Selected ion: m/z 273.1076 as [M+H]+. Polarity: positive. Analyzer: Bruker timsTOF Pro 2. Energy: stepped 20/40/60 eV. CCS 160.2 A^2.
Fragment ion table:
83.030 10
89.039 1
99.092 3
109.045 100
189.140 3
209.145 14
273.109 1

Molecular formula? C12H17FN2O2S
Which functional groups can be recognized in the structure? secondary amine; sulfonamide; benzene ring; piperazine; aryl fluoride
Structure, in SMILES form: CC1CN(S(=O)(=O)Cc2ccc(F)cc2)CCN1
Library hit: 1-[(4-fluorophenyl)methanesulfonyl]-3-methylpiperazine
